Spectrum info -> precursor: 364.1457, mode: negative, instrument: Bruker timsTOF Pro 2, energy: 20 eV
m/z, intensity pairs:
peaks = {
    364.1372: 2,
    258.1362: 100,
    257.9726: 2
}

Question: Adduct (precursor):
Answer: [M-H]-
Question: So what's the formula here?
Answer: C16H23N5O3S
Question: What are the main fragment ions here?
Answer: 258.1362 C13H16N5O-
Question: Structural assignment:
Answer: CS(=O)(=O)CCn1ccc(NC(=O)c2cc(C3CCCCC3)n[nH]2)n1
